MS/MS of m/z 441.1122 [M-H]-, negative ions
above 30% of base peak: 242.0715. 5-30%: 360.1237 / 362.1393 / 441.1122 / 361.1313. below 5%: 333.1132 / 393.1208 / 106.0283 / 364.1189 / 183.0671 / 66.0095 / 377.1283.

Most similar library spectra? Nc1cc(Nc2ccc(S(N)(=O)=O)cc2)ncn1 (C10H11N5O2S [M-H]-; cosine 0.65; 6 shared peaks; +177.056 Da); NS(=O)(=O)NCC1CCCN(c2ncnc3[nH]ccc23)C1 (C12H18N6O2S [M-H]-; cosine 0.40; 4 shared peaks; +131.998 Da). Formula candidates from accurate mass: C16H25Cl2FN4O5 (+2.0 ppm), C19H19F4N4O2P (+2.9 ppm), C17H16FN10O2P (+3.5 ppm), C23H18N6O2S (-3.9 ppm); 153 CHNOPSFCl formulas within 5 ppm. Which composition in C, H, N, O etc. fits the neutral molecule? C23H18N6O2S. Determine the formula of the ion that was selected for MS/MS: C23H17N6O2S-. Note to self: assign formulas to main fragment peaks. 362.1393 C23H16N5-, 361.1313 C23H15N5-, 360.1237 C23H14N5-. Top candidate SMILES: c12nc[nH]c1c(-c1cccc(-c3ccccc3)c1)nc(Nc1ccc(S(N)(=O)=O)cc1)n2. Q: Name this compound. CDK2 inhibitor 73. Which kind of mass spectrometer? Orbitrap ID-X. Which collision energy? 60% (normalized).
